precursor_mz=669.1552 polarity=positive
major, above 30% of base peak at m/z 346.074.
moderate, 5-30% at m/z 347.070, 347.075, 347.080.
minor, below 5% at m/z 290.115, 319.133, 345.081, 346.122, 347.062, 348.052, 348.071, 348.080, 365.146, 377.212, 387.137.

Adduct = [2M+Na]+
Formula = C15H17NO5S
Instrument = Bruker timsTOF Pro 2
Collision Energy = 20 eV
Ccs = 243.0
